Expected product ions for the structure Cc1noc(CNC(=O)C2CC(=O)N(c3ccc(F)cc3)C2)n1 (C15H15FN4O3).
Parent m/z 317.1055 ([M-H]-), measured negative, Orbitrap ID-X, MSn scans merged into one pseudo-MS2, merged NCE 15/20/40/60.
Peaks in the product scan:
s (above 30% of base peak)	41.998 82.030 194.056
m (5-30%)	52.019 97.041 98.025 109.041 110.025
